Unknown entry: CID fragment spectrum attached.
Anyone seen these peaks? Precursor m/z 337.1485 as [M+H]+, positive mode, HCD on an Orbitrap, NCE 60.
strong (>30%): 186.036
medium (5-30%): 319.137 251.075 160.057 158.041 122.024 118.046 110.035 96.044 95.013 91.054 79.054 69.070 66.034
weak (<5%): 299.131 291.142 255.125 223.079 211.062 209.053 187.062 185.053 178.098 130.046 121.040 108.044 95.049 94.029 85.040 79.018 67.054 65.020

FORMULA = C16H18F2N4O2
SMILES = FC(F)COc1ccc(C(=O)Nc2cc(C3CCCC3)[nH]n2)cn1
NAME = N-(5-cyclopentyl-1H-pyrazol-3-yl)-6-(2,2-difluoroethoxy)pyridine-3-carboxamide
